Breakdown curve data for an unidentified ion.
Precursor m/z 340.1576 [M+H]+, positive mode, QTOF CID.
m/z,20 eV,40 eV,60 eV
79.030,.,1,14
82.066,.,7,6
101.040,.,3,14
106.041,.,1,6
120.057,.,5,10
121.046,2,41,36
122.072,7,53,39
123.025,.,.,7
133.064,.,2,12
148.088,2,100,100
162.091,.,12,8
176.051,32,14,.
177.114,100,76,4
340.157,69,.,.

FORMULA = C18H18FN5O
SMILES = Fc1cccc(-c2cnc(CN3CCN(c4ncccn4)CC3)o2)c1
